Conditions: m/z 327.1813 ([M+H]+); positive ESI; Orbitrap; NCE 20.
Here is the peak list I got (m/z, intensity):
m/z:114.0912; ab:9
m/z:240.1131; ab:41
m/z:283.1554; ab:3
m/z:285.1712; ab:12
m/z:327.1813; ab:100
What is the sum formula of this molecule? C18H22N4O2
Which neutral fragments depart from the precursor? C4H9NO (morpholine) to 240.1131
Known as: 1-[2-methyl-4-(2-morpholin-4-ylethyl)-4H-pyrazolo[1,5-a]benzimidazol-3-yl]ethanone
Identify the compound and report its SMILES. CC(=O)c1c(C)nn2c3ccccc3n(CCN3CCOCC3)c12
